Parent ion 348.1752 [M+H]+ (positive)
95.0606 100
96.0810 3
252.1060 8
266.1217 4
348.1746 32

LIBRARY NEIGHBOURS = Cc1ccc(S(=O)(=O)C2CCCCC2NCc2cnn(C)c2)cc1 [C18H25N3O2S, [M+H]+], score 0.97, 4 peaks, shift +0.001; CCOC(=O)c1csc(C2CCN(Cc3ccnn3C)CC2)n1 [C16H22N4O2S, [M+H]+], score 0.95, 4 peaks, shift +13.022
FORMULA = C18H25N3O2S
FRAGMENTS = 266.1217 C14H20NO2S+, 252.1060 C13H18NO2S+, 96.0810 C6H10N+, 95.0606 C5H7N2+
SMILES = N(Cc1ccnn1C)C1CCCCC1S(=O)(=O)c1ccc(C)cc1
NAME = N-[(1-methyl-1H-pyrazol-5-yl)methyl]-2-(4-methylbenzenesulfonyl)cyclohexan-1-amine
INSTRUMENT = Bruker timsTOF Pro 2
COLLISION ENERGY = stepped 20/40/60 eV
